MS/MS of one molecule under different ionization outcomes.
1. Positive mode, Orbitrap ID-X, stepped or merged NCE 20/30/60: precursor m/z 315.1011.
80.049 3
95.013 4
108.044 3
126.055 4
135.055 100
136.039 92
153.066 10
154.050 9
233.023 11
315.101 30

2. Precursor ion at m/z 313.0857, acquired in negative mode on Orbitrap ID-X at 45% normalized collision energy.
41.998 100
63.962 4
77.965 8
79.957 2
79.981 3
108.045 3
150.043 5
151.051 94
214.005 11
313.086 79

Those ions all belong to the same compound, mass 314.0938 from 315.1011 as [M+H]+, 314.0930 from 313.0857 as [M-H]-.
Molecular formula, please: C13H18N2O5S
Assign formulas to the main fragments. from the [M-H]- precursor, 214.005 C7H6N2O4S-; 151.051 C7H7N2O2-; 150.043 C7H6N2O2-; 77.965 NO2S-; 41.998 CNO-
Identity: 1-methyl-N-[(oxan-2-yl)methanesulfonyl]-6-oxo-1,6-dihydropyridine-3-carboxamide
Enter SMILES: Cn1cc(C(=O)NS(=O)(=O)CC2CCCCO2)ccc1=O
